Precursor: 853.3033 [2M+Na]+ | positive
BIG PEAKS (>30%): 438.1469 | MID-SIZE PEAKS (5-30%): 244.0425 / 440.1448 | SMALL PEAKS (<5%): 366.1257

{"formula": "C21H25N3O4S", "fragments": "244.0425 C13H10NO2S+", "smiles": "CCOC(=O)N1CCC(NC(=O)c2ccccc2N(C)C(=O)c2cccs2)CC1", "instrument": "Bruker timsTOF Pro 2", "collision_energy": "60 eV", "ccs": "283.0"}
